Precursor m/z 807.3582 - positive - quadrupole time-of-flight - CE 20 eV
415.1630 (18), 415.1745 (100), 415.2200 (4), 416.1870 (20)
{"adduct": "[2M+Na]+", "formula": "C22H24N4O3", "fragments": "415.1745 C22H24N4NaO3+", "rdbe": "13"}
